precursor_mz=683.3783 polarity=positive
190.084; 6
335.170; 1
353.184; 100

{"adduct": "[2M+Na]+", "formula": "C19H26N2O3", "groups": "amide; lactam; methoxy; benzene ring", "smiles": "COc1cccc(C2(NC(=O)CN3CCCCCCC3=O)CC2)c1", "instrument": "Bruker timsTOF Pro 2", "collision_energy": "60 eV", "ccs": "254.2"}
